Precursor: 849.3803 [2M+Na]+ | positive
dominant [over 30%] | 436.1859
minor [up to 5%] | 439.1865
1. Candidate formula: C22H27N3O5
2. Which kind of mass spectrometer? Bruker timsTOF Pro 2
3. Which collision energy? stepped 20/40/60 eV
4. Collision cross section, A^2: 275.4
